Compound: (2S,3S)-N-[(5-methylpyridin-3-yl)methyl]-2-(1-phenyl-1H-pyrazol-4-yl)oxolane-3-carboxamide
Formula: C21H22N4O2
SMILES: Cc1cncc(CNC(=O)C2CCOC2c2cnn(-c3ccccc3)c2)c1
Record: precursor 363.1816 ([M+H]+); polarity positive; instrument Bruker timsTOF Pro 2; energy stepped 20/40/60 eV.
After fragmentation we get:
BIG PEAKS [>30%]: m/z 106.065 [C7H8N+],149.072 [C8H9N2O+],215.118 [C13H15N2O+],363.182 [C21H23N4O2+]
MID-SIZE PEAKS [5-30%]: m/z 77.039 [C6H5+],79.054 [C6H7+],94.065 [C6H8N+],104.050 [C7H6N+],107.073 [C7H9N+],157.077 [C10H9N2+],170.096,197.108 [C13H13N2+],219.114 [C12H15N2O2+]
SMALL PEAKS [<5%]: m/z 121.076 [C7H9N2+],145.077 [C9H9N2+],151.086 [C8H11N2O+],181.079,182.084 [C12H10N2+],183.091 [C12H11N2+],185.108 [C12H13N2+]
CCS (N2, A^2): 185.6
